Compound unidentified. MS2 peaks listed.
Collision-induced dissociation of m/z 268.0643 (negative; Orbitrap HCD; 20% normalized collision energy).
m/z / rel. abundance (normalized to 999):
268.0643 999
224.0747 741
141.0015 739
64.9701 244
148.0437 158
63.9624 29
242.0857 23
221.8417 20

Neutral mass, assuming [M-H]-: 268.0643 + 1.0073 = 269.0716 Da.
A 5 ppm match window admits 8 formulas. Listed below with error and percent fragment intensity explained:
C7H16ClN5O2S +0.9 ppm, 98%
C13H8FN5O +1.1 ppm, 8%
C9H13F2NO6 +1.8 ppm, 38%
C12H15NO4S -2.2 ppm, 98%
C10H9F2N5O2 -3.2 ppm, 46%
Equal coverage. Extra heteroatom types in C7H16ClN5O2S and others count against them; C12H15NO4S stands (-2.2 ppm, RDBE 6).
Reading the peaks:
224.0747 C11H14NO2S-, loss of carbon dioxide (CO2)
148.0437 C5H10NO2S-, loss of C7H4O2
141.0015 C6H5O2S-, loss of C6H9NO2
64.9701 HO2S-, loss of C12H13NO2
Each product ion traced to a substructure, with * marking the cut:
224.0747 *c1ccc(S(=O)(=O)N2CCCCC2)cc1
148.0437 *S(=O)(=O)N1CCCCC1
141.0015 *c1ccc(S(*)(=O)=O)cc1
The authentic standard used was 4-(piperidine-1-sulfonyl)benzoic acid, C12H15NO4S, SMILES O=C(O)c1ccc(S(=O)(=O)N2CCCCC2)cc1.
